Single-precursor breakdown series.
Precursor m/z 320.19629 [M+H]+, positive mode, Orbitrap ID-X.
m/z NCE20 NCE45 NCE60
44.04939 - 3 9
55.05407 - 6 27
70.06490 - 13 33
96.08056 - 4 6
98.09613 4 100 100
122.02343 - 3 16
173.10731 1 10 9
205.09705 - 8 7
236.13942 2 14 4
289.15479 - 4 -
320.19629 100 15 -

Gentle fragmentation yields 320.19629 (C17H26N3O3+) as the main ion, while stronger fragmentation makes 98.09613 (C6H12N+) the main ion.
1. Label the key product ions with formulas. 236.13942 C12H18N3O2+; 173.10731 C11H13N2+; 122.02343 C6H4NO2+; 98.09613 C6H12N+; 70.06490 C4H8N+; 55.05407 C4H7+
2. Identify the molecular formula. C17H25N3O3
3. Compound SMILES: C1CC(Oc2cc(C(=O)NC3CCN(C)CC3)ccn2)CCO1
